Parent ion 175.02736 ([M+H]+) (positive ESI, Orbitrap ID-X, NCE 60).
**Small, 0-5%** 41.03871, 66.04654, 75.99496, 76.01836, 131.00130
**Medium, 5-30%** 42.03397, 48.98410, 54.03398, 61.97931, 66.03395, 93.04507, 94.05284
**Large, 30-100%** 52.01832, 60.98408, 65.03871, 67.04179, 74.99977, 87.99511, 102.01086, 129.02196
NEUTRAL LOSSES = CH2O2 (formic acid (or H2O + CO)) to 129.02196
FORMULA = C6H7ClN2O2
SMILES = c1(Cl)cnn(CC(=O)O)c1C
